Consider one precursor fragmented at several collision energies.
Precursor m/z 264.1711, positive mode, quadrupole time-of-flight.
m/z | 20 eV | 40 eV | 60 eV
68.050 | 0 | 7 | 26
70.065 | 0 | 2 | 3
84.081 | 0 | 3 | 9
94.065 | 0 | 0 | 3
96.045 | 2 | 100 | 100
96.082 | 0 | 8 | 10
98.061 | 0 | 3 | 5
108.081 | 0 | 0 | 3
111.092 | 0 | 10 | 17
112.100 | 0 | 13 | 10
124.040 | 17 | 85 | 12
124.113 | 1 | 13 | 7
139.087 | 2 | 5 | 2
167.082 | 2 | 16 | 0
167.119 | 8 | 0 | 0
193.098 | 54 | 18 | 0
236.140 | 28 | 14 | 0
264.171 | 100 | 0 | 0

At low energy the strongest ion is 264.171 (C14H22N3O2+), but at high energy 96.045 (C5H6NO+) outgrows it.
Q: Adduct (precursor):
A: [M+H]+
Q: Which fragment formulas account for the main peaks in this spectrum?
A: 236.140 C12H18N3O2+; 193.098 C10H13N2O2+; 167.082 C8H11N2O2+; 124.113 C8H14N+; 124.040 C6H6NO2+; 112.100 C6H12N2+; 111.092 C6H11N2+; 96.045 C5H6NO+
Q: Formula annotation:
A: C14H21N3O2
Q: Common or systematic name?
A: 1'-(2,4-dimethyl-1,3-oxazole-5-carbonyl)-1,3'-bipyrrolidine
Q: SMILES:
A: Cc1nc(C)c(C(=O)N2CCC(N3CCCC3)C2)o1
